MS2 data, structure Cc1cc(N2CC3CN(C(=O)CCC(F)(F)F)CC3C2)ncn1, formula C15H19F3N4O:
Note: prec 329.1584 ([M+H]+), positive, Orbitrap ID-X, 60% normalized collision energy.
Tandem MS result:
329.1585(1.000) C15H20F3N4O+,205.1445(0.955) C11H17N4+,95.0600(0.711) C5H7N2+,162.1025(0.304) C9H12N3+,44.0493(0.291) C2H6N+,122.0710(0.240) C6H8N3+,125.0205(0.230) C4H4F3O+,160.0869(0.187) C9H10N3+,136.0865(0.168) C7H10N3+,77.0195(0.159) C3H3F2+,96.0803(0.142) C6H10N+,174.1021(0.099) C10H12N3+,110.0712(0.087) C5H8N3+,152.0674(0.072),176.1180(0.067) C10H14N3+,309.1533(0.064) C15H19F2N4O+
